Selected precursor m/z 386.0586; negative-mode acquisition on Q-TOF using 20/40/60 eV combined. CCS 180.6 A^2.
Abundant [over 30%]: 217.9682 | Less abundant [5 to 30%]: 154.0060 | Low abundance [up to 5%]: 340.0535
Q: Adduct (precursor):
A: [M+HCOO]-
Q: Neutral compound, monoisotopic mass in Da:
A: 341.0601
Q: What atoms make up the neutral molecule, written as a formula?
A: C14H16ClN3O3S
Q: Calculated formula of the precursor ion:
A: C15H17ClN3O5S-
Q: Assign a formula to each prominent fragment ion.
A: 340.0535 C14H15ClN3O3S-, 217.9682 C7H5ClNO3S-, 154.0060 C7H5ClNO-
Q: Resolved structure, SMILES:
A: O=C(N)c1cc(Cl)cc(S(=O)(=O)N(CC#N)C2CCCC2)c1
Q: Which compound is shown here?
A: 3-chloro-5-[(cyanomethyl)(cyclopentyl)sulfamoyl]benzamide
